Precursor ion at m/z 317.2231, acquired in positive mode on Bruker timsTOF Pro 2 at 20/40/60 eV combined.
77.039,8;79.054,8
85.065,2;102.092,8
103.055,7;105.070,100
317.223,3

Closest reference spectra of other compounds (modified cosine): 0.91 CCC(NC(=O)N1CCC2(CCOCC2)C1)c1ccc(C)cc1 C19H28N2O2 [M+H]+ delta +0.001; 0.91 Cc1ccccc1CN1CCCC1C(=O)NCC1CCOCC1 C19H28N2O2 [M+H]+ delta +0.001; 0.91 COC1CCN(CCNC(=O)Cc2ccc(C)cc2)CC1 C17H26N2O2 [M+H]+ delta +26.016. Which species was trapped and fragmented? [M+H]+. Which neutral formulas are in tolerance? C16H29FN2O3 (-1.3 ppm), C19H28N2O2 (+2.4 ppm), C12H25FN8O (+7.2 ppm), C16H32N2O2S (-8.3 ppm), C16H29F5 (-9.9 ppm); 12 CHNOPSFCl formulas within 10 ppm. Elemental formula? C19H28N2O2. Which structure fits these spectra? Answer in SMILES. CC(c1ccccc1)N(CC1CCC1)C(=O)NC1CCOCC1.
